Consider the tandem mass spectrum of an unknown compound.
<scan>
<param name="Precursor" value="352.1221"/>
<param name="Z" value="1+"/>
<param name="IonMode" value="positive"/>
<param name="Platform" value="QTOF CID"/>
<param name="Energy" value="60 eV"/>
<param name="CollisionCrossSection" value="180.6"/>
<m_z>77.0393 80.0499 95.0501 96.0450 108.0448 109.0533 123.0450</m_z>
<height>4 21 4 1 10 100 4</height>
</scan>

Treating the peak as [M+H]+ leaves a neutral of 352.1221 - 1.0073 = 351.1148 Da.
Formula: C17H21NO5S, +2.2 ppm, RDBE 8 (one of 79 candidates at 10 ppm).
Working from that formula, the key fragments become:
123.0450 C7H7O2+, loss of C10H15NO3S
109.0533 C6H7NO+, loss of C11H15O4S
108.0448 C6H6NO+, loss of C11H16O4S
95.0501 C6H7O+, loss of C11H15NO4S
80.0499 C5H6N+, loss of C12H16O5S
77.0393 C6H5+, loss of C11H17NO5S; phenyl
The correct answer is 2,5-dimethoxy-N-(2-propoxyphenyl)benzene-1-sulfonamide, C17H21NO5S, SMILES CCCOc1ccccc1NS(=O)(=O)c1cc(OC)ccc1OC.
